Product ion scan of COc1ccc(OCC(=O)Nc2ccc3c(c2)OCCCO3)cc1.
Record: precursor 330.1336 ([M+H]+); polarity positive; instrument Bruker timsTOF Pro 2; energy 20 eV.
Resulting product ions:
mz 107.0500 abund 2, mz 109.0654 abund 3, mz 137.0606 abund 29, mz 148.0400 abund 4, mz 163.0764 abund 12, mz 165.0553 abund 4, mz 165.0793 abund 7, mz 166.0872 abund 31, mz 178.0868 abund 52, mz 206.0818 abund 23, mz 207.0894 abund 100, mz 330.1345 abund 63
CCS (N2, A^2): 185.4
